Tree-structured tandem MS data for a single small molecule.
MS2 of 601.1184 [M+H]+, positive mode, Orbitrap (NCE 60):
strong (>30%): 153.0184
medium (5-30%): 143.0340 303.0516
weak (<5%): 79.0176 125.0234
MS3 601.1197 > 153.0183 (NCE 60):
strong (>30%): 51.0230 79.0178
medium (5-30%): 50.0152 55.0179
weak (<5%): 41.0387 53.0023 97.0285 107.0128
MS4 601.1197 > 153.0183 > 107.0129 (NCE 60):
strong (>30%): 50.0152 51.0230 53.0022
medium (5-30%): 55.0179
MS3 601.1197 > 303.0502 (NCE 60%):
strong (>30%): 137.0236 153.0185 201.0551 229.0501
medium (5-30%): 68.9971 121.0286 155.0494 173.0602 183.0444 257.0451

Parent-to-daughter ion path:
C28H25O15+ -(C21H20O11)-> C7H5O4+ -(CH2O2)-> C6H3O2+
C28H25O15+ -(C13H14O8)-> C15H11O7+
Proposed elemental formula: C28H24O15
Can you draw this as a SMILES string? Oc1cc(O)cc2oc(-c3ccc(O)c(O)c3)c(OC3OC(C)C(O)C(OC(=O)c4cc(O)c(O)c(O)c4)C3O)c(=O)c12
What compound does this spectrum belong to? 3''-Galloylquercitrin
